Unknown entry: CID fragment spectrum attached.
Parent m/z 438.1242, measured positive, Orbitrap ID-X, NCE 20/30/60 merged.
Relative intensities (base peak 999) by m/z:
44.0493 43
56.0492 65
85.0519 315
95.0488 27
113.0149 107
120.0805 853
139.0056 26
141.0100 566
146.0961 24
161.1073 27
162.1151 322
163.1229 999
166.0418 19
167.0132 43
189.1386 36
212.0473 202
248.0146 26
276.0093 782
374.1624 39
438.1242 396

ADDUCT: [M+H]+
NEUTRAL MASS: 437.1176
PRECURSOR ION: C20H25ClN3O4S+
FORMULA: C20H24ClN3O4S
GROUPS: amide, aniline nitrogen, sulfonamide, benzene ring, piperazine, aryl chloride
SMILES: N1(S(=O)(=O)CCNC(=O)COc2ccc(Cl)cc2)CCN(c2ccccc2)CC1
